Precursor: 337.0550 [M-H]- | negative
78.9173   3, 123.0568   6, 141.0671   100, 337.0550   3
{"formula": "C15H19BrN2O2", "precursor_ion": "C15H18BrN2O2-", "fragments": "141.0671 C6H9N2O2-, 123.0568 C6H7N2O-, 78.9173 Br-", "diagnostic_ions": "78.9173 = bromide", "smiles": "CC(Cc1ccc(Br)cc1)NC(=O)CNC(=O)C1CC1", "instrument": "Bruker timsTOF Pro 2", "collision_energy": "20 eV", "ccs": "177.6"}
